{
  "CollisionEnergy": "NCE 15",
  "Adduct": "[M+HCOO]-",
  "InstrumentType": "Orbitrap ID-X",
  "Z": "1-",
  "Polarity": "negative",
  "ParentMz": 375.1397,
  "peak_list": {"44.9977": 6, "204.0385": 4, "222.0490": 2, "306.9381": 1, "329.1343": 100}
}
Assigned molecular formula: C13H17F3N6O. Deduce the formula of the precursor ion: C14H18F3N6O3-. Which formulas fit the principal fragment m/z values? 329.1343 C13H16F3N6O-; 204.0385 C7H5F3N3O-. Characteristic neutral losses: CH2O2 (formic acid from the adduct) to 329.1343. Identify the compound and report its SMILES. N(Cc1cc(C(F)(F)F)nn1C)C(=O)Nc1cn(C)nc1CC.
